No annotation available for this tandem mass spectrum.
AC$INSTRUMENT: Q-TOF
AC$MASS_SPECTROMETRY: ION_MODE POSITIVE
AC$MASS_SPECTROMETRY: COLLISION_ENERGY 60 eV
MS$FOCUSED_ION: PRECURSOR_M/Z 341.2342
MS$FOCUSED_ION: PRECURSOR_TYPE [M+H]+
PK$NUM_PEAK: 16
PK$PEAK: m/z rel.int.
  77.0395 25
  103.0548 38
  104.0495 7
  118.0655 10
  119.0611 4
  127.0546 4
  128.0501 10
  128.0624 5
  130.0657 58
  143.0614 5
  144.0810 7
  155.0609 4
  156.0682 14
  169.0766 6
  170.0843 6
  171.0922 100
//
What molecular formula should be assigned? C20H28N4O. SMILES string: Cc1nn(-c2ccccc2)cc1CNC1CCN(C2CCOC2)CC1.
